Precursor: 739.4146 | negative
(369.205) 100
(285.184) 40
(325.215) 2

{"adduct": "[2M-H]-", "formula": "C19H26N6O2", "fragments": "369.205 C19H25N6O2-, 285.184 C15H21N6-", "smiles": "CC(C)(C)c1cc(N2CCC(c3nncn3C3CC3)CC2)nc(C(=O)O)n1", "instrument": "Bruker timsTOF Pro 2", "collision_energy": "stepped 20/40/60 eV", "ccs": "273.0"}
